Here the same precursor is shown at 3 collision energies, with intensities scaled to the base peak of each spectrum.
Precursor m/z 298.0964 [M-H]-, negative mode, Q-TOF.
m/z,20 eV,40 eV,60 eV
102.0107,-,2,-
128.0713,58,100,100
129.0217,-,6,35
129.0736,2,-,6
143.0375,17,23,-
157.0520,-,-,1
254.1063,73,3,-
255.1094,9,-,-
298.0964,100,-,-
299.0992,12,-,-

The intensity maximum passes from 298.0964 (C13H17ClN3O3-) at low energy to 128.0713 (C6H10NO2-) at high energy.
FORMULA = C13H18ClN3O3
SMILES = Cc1nn(CC(=O)N2CCCC(C(=O)O)C2)c(C)c1Cl
NAME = 1-[2-(4-chloro-3,5-dimethyl-1H-pyrazol-1-yl)acetyl]piperidine-3-carboxylic acid
